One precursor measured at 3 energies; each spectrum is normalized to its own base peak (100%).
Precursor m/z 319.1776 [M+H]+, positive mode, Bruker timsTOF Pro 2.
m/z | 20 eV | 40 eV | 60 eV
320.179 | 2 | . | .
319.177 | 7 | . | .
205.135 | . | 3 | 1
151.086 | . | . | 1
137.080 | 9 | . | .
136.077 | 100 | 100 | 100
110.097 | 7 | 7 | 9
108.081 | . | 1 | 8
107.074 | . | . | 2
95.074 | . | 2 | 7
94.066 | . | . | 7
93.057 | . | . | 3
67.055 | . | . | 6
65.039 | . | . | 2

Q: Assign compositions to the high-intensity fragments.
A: 136.077 C8H10NO+
Q: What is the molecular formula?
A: C16H22N4O3
Q: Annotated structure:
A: Cc1cc(C(=O)NC2COCC2Oc2cnn(C)c2)c(C)n1C
Q: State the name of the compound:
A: 1,2,5-trimethyl-N-[(3S,4S)-4-[(1-methyl-1H-pyrazol-4-yl)oxy]oxolan-3-yl]-1H-pyrrole-3-carboxamide
